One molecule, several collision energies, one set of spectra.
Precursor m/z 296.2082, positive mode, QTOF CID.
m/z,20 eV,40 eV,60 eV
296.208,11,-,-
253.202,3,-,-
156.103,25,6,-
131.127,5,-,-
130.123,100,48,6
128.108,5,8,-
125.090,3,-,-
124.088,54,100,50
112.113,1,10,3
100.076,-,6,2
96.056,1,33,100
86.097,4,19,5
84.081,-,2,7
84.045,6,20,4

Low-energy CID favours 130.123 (C7H16NO+), whereas high-energy CID favours 96.056 (C4H6N3+).
How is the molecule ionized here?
[M+H]+
List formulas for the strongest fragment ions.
156.103 C8H14NO2+, 130.123 C7H16NO+, 124.088 C6H10N3+, 112.113 C7H14N+, 96.056 C4H6N3+, 86.097 C5H12N+, 84.045 C4H6NO+
Neutral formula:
C14H25N5O2
What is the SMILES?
N(Cc1nn(CC)nc1C)C(=O)N1CCCOC(CC)C1
Name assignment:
2-ethyl-N-[(2-ethyl-5-methyl-2H-1,2,3-triazol-4-yl)methyl]-1,4-oxazepane-4-carboxamide
